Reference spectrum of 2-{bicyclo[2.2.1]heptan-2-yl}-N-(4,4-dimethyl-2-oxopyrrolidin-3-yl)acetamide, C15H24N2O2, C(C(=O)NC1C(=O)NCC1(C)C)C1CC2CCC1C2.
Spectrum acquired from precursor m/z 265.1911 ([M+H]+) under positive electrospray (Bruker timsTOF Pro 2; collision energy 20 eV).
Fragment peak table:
HIGH (above 30% of base peak): 129.103 [C6H13N2O+], 265.191 [C15H25N2O2+]. MID (5-30%): 101.108 [C5H13N2+], 109.102 [C8H13+], 112.076 [C6H10NO+], 137.097 [C9H13O+], 247.181 [C15H23N2O+]. LOW (below 5%): 72.081 [C4H10N+].
CCS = 166.4
